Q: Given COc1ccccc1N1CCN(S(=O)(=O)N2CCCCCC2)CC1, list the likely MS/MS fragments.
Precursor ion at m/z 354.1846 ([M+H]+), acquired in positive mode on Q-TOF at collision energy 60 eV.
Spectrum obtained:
strong (>30%): 150.092 135.069 134.061
medium (5-30%): 120.045
weak (<5%): 122.061
CCS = 182.6
